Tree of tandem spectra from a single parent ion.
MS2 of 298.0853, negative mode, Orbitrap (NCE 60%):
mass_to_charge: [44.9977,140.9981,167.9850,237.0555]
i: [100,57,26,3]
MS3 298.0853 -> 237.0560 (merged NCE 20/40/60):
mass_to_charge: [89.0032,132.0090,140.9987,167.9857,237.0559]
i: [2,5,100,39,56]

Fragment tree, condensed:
C14H17ClNO4- -(C2H5O2)-> C12H12ClNO2-
Adduct: [M+HCOO]-
Formula: C13H16ClNO2
Smiles: COc1ccc(NC(=O)C2CC2(C)C)cc1Cl
